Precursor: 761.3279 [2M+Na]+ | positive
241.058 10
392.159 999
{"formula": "C20H23N3O4", "fragments": "392.159 C20H23N3NaO4+", "groups": "carboxylic acid; amide; benzene ring; pyrrolidine", "name": "1-[2-(4-methyl-1-oxo-1,2-dihydrophthalazin-2-yl)acetyl]-octahydro-1H-indole-2-carboxylic acid", "smiles": "Cc1nn(CC(=O)N2C(C(=O)O)CC3CCCCC32)c(=O)c2ccccc12", "instrument": "Bruker timsTOF Pro 2", "collision_energy": "40 eV", "ccs": "259.5"}
